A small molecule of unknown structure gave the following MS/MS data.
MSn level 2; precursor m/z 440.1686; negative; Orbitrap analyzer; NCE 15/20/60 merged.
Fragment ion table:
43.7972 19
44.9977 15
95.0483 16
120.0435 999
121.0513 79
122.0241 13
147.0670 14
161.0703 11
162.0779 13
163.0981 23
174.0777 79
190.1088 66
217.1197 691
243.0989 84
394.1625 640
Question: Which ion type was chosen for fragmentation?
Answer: [M+HCOO]-
Question: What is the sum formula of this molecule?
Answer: C19H21N7O3
Question: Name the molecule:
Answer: N-(2,3-DIHYDRO-1,4-BENZODIOXIN-6-YL)-4-{3-METHYL-[1,2,4]TRIAZOLO[4,3-B]PYRIDAZIN-7-YL}PIPERAZINE-1-CARBOXAMIDE
Question: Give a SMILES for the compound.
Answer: Cc1nnc2cc(N3CCN(C(=O)Nc4ccc5c(c4)OCCO5)CC3)cnn12
